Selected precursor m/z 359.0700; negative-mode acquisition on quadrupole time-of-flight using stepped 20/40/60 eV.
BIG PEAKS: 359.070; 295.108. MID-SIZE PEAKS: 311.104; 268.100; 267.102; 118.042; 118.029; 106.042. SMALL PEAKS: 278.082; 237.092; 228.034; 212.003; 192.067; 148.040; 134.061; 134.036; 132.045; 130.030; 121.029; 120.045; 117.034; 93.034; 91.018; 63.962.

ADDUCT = [M-H]-
FORMULA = C17H16N2O5S
SMILES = CC(NS(=O)(=O)Cc1noc2ccccc12)c1ccc2c(c1)OCO2
